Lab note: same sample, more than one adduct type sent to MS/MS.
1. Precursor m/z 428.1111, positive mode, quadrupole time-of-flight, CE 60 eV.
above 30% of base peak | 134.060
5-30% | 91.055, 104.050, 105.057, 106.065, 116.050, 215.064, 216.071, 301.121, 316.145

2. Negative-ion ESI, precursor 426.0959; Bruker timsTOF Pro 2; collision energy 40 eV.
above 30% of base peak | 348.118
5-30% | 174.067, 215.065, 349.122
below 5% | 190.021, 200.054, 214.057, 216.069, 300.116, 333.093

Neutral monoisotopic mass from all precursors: 427.1038 from 428.1111 as [M+H]+, 427.1032 from 426.0959 as [M-H]-.
Q: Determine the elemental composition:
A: C21H21N3O3S2
Q: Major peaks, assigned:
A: from the [M-H]- precursor, 348.118 C20H18N3OS-, 215.065 C12H11N2S-, 200.054 C12H10NS-
Q: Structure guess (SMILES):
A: c1(N(C)S(C)(=O)=O)ccccc1C(=O)Nc1nc(-c2ccc3c(c2)CCC3)cs1
